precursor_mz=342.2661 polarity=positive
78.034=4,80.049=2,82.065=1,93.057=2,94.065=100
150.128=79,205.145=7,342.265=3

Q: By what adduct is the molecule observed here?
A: [M+H]+
Q: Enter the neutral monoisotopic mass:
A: 341.2579
Q: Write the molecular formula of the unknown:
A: C20H31N5
Q: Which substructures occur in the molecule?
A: tertiary amine; piperidine
Q: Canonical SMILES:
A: CC(C)CCn1cccc1CN1CCCC(c2nnc3n2CCC3)C1
Q: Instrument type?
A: Bruker timsTOF Pro 2
Q: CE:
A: stepped 20/40/60 eV
Q: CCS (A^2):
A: 187.1
